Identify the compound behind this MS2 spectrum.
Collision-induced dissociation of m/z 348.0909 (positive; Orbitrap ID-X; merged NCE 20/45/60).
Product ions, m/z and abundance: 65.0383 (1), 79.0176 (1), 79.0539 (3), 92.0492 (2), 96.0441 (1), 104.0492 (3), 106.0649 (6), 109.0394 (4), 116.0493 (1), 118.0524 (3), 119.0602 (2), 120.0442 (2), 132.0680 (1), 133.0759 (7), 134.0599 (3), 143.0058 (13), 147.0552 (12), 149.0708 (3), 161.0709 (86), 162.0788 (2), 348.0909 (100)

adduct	[M+H]+
formula	C17H15ClFN3O2
smiles	Cn1nccc1-c1ccc(CNC(=O)Cc2c(F)cccc2Cl)o1
